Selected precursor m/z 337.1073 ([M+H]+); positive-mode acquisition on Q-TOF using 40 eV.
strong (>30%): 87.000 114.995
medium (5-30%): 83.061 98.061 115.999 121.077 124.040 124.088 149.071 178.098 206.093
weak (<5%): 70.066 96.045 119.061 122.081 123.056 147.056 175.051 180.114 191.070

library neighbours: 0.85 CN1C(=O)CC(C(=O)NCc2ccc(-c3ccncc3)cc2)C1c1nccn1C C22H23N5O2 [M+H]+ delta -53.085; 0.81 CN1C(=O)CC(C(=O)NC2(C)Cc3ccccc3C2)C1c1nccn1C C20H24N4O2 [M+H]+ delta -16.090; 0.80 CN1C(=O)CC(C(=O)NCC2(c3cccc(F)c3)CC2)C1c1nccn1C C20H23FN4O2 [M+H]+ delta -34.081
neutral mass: 336.0989
formula: C15H17ClN4O3
smiles: CN1C(=O)CC(C(=O)NCc2ccc(Cl)o2)C1c1nccn1C
name: (2S,3S)-N-[(5-chlorofuran-2-yl)methyl]-1-methyl-2-(1-methyl-1H-imidazol-2-yl)-5-oxopyrrolidine-3-carboxamide
